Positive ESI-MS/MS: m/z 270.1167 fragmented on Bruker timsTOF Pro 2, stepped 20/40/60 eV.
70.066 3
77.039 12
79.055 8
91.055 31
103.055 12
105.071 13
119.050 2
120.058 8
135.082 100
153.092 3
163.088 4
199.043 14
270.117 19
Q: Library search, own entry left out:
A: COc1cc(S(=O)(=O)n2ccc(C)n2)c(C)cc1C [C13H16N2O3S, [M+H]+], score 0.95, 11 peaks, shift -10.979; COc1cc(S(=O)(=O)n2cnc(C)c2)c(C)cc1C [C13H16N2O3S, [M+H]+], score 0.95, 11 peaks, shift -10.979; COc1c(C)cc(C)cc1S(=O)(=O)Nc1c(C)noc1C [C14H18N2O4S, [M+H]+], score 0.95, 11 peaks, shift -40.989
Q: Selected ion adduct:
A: [M+H]+
Q: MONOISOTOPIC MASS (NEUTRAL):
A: 269.1086
Q: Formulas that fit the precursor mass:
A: C13H19NO3S (+3.2 ppm), C11H21F2NS2 (+4.0 ppm), C10H17F2NO5 (+7.2 ppm); 16 CHNOPSFCl formulas within 10 ppm
Q: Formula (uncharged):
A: C13H19NO3S
Q: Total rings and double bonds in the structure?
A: 5
Q: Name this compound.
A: 1-(5-methoxy-2,4-dimethylbenzenesulfonyl)pyrrolidine
Q: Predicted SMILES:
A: COc1cc(S(=O)(=O)N2CCCC2)c(C)cc1C
